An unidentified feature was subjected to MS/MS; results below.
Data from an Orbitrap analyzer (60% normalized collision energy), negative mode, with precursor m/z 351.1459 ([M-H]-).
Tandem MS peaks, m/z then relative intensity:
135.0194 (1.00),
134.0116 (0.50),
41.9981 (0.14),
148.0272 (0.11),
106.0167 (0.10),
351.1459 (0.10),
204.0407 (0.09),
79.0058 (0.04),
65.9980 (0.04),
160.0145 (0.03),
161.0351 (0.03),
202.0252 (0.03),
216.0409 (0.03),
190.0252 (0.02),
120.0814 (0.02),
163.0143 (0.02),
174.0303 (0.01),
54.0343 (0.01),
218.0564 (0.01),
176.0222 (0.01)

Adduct [M-H]- -> M = 351.1459 + 1.0073 = 352.1532 Da
How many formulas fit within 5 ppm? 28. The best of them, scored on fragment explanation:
C19H20N4O3 -1.0 ppm, 100%
C10H22FN8O3P -1.3 ppm, 91%
C13H21N8O2P +1.9 ppm, 91%
C12H17FN10O2 +3.3 ppm, 91%
C16H21FN4O4 -4.3 ppm, 100%
Result: C19H20N4O3 (-1.0 ppm, RDBE 12). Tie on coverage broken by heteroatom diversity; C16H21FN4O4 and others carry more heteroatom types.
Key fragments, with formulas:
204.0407 C9H6N3O3-, loss of C10H13N
202.0252 C9H4N3O3-, loss of C10H15N
160.0145 C7H2N3O2-, loss of C12H17NO
135.0194 C6H3N2O2-, loss of C13H16N2O
134.0116 C6H2N2O2-, loss of C13H17N2O
106.0167 C5H2N2O-, loss of C14H17N2O2
41.9981 CNO-, loss of C18H19N3O2; cyanate
Taken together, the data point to Cc1cccc(N2CCN(C(=O)c3ccc4oc(=O)[nH]c4n3)CC2)c1C (C19H20N4O3).
Isomeric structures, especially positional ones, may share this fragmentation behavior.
